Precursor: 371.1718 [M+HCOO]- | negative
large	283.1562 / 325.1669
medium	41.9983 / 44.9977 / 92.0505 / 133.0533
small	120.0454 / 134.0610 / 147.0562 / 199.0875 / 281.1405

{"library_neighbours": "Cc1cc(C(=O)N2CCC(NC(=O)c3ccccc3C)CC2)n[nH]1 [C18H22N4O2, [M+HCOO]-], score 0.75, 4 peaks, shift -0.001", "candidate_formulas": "C13H23ClN8 (+0.5 ppm), C17H26O6 (+2.0 ppm), C18H22N4O2 (-2.1 ppm), C11H27FN6S2 (+4.1 ppm), C11H22N10S (-4.2 ppm); 17 CHNOPSFCl formulas within 5 ppm", "formula": "C18H22N4O2", "fragments": "325.1669 C18H21N4O2-, 283.1562 C16H19N4O-, 92.0505 C6H6N-", "smiles": "CC(=O)Nc1ccc(C(=O)N2CCCC(c3cnn(C)c3)C2)cc1", "instrument": "Orbitrap ID-X, MSn scans merged into one pseudo-MS2", "collision_energy": "merged NCE 15/20/40/60"}
